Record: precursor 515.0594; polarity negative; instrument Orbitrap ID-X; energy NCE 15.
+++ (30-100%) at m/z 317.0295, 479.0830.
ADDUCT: [M+Cl]-
NEUTRAL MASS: 480.0904
FORMULA: C21H20O13
RDBE: 12
NP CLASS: Shikimates and Phenylpropanoids; Flavonoids
GROUPS: phenol; alcohol; glycoside; benzene ring
SMILES: o1c(-c2ccc(O)c(O)c2)c(O)c(=O)c2c(O)cc(O)c(OC3OC(CO)C(O)C(O)C3O)c12
NAME: Gossypin
REPORTED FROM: Phedimus kamtschaticus
